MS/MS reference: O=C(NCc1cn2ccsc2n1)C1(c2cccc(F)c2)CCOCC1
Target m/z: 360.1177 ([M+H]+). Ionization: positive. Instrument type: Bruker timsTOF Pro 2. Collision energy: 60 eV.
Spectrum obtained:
149.0767/164
146.0533/136
137.0174/999
135.0610/78
134.0530/53
129.0707/42
123.0611/63
121.0453/84
111.0017/423
110.0067/40
109.0454/519
103.0548/55
